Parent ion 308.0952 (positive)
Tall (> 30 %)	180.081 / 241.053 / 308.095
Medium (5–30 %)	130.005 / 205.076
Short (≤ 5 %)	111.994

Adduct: [M+H-H2O]+
Candidate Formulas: C13H13F2N5O3 (-0.5 ppm), C18H16ClN3O (+0.9 ppm), C12H17F2NO7 (+3.6 ppm), C16H15N5OS (-3.8 ppm); 29 CHNOPSFCl formulas within 5 ppm
Formula: C18H16ClN3O
Fragments: 241.053 C14H10ClN2+, 205.076 C14H9N2+, 180.081 C13H10N+, 111.994 C5H3ClN+
Groups: amide; benzene ring; pyridine; aryl chloride
Smiles: O=C(CC(c1ccccc1)n1cccc1)Nc1ccc(Cl)cn1
Instrument: Orbitrap ID-X
Collision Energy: stepped or merged NCE 20/30/60
